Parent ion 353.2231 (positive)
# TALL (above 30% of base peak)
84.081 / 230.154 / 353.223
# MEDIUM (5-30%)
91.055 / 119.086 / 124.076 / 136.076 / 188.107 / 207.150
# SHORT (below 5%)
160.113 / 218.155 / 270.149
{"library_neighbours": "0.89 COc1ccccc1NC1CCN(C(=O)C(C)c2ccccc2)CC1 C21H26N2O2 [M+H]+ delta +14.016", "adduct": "[M+H]+", "neutral_mass": "352.2151", "candidate_formulas": "C22H28N2O2 (+2.1 ppm), C17H29ClN6 (+4.5 ppm), C15H25FN8O (+6.5 ppm), C15H33FN4S2 (+7.8 ppm), C18H24N8 (+9.7 ppm); 31 CHNOPSFCl formulas within 10 ppm", "formula": "C22H28N2O2", "rdbe": "10", "smiles": "c1(NC2CCN(C(=O)C(CC)c3ccccc3)CC2)cccc(OC)c1", "name": "1-{4-[(3-methoxyphenyl)amino]piperidin-1-yl}-2-phenylbutan-1-one", "instrument": "Bruker timsTOF Pro 2", "collision_energy": "20 eV", "ccs": "183.9"}
